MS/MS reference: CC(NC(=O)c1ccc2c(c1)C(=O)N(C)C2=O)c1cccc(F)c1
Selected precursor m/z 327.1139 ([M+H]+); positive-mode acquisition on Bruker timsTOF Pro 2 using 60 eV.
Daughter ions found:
"74.0145","2"; "75.0229","9"; "77.0383","56"; "95.0289","4"; "97.0439","5"; "101.0385","4"; "102.0465","5"; "103.0178","29"; "103.0545","100"; "120.0448","2"; "123.0603","21"; "133.0279","5"; "160.0381","2"; "162.0558","3"; "188.0360","2"
Ion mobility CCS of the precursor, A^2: 181.3
